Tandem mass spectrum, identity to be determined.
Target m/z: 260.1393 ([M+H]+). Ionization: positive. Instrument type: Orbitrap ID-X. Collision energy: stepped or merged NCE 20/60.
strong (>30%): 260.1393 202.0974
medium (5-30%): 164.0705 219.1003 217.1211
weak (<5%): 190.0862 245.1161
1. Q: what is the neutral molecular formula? C14H17N3O2
2. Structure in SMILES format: COc1cc(OC)cc(-c2nnc3n2CCCC3)c1
